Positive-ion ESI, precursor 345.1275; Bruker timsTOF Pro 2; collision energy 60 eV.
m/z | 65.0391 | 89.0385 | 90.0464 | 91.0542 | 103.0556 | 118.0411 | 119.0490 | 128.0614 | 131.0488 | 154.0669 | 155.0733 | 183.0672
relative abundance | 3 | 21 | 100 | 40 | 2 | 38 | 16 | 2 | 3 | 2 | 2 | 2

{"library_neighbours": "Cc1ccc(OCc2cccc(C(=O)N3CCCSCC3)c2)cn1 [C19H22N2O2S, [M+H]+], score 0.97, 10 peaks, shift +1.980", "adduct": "[M+H]+", "candidate_formulas": "C18H20N2O3S (+2.2 ppm), C16H22FO5P (+3.9 ppm), C13H27Cl2N2O2P (+4.4 ppm); 81 CHNOPSFCl formulas within 10 ppm", "formula": "C18H20N2O3S", "fragments": "119.0490 C8H7O+, 118.0411 C8H6O+, 91.0542 C7H7+, 90.0464 C7H6+, 89.0385 C7H5+", "diagnostic_ions": "91.0542 = benzyl/tropylium", "smiles": "Cc1ccc(OCc2cccc(C(=O)N3CCS(=O)CC3)c2)cn1"}
